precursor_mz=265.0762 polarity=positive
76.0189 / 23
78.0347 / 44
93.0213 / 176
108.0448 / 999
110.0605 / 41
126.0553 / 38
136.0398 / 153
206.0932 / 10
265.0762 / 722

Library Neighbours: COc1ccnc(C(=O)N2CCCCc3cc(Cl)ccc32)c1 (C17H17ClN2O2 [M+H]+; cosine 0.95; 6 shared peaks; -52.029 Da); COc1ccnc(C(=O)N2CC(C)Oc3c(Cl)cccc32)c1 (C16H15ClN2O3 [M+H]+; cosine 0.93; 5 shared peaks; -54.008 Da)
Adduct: [M+H]+
Formula: C11H12N4O2S
Precursor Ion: C11H13N4O2S+
Groups: amide, methoxy, pyridine
Smiles: C(C)c1nnc(NC(=O)c2cc(OC)ccn2)s1
Instrument: Bruker timsTOF Pro 2
Collision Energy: stepped 20/40/60 eV
